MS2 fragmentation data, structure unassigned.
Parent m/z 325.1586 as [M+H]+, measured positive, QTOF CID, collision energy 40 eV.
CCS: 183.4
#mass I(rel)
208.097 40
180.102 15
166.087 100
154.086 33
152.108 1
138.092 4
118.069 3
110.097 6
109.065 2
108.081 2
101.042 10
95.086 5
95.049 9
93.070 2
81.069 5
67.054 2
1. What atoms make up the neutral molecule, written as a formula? C16H24N2O3S
2. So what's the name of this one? 3-(1,3-dioxo-octahydro-1H-isoindol-2-yl)-N-(thian-4-yl)propanamide
3. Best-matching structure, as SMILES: O=C(CCN1C(=O)C2CCCCC2C1=O)NC1CCSCC1
